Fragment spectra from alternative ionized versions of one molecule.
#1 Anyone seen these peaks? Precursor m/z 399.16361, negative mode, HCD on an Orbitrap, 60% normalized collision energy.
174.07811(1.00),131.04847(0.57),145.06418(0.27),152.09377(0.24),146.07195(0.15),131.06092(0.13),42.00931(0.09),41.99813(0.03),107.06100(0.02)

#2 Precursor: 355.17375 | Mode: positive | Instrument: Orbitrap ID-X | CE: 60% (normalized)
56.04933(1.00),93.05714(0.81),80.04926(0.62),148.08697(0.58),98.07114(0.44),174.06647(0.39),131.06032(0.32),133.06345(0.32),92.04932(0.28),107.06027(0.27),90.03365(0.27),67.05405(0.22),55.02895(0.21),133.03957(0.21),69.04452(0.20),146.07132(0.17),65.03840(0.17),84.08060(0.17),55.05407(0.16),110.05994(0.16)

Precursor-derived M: 354.1654 from 399.16361 as [M+HCOO]-; 354.1665 from 355.17375 as [M+H]+.
formula: C15H18N10O
fragments: from the [M+H]+ precursor, 131.06032 C8H7N2+, 93.05714 C6H7N+, 92.04932 C6H6N+, 80.04926 C5H6N+, 56.04933 C3H6N+
smiles: Cc1nnnn1-c1cccc(NC(=O)NC2CCc3nnnn3CC2)c1
